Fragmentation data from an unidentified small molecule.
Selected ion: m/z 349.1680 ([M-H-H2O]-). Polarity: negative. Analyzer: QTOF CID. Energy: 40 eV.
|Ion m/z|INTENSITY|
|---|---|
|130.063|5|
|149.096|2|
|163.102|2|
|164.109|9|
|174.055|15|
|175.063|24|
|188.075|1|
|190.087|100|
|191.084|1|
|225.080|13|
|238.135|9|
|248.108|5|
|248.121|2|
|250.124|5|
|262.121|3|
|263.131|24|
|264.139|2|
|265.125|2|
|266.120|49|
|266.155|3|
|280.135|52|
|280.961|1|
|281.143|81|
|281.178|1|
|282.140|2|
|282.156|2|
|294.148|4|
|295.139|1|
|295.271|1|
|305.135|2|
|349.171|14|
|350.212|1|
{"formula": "C19H29ClN2O3", "smiles": "CCOc1ccc(Cl)cc1CCNC(=O)N1CCCC(C)(OC)CC1"}
